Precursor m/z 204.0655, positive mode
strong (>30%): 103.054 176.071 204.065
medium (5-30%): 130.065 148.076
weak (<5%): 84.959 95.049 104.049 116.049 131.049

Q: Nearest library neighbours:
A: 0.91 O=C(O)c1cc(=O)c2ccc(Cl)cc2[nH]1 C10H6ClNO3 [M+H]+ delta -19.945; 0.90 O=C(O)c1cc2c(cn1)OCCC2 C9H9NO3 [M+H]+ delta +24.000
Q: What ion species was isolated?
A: [M+H]+
Q: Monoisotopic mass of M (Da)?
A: 203.0582
Q: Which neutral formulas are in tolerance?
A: C11H9NO3 (-0.1 ppm), C9H11F2NS (+1.0 ppm), C6H10ClN5O (+4.1 ppm), C6H12F3NOS (-4.7 ppm); 5 CHNOPSFCl formulas within 5 ppm
Q: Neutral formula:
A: C11H9NO3
Q: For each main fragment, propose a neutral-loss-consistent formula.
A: 176.071 C10H10NO2+, 130.065 C9H8N+, 116.049 C8H6N+
Q: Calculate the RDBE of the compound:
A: 8
Q: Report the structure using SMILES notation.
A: Cc1ccc2[nH]c(C(=O)O)cc(=O)c2c1
Q: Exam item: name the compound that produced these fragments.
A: 6-methyl-4-oxo-1,4-dihydroquinoline-2-carboxylic acid
Q: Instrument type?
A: Orbitrap ID-X
Q: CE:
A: NCE 20/30/60 merged
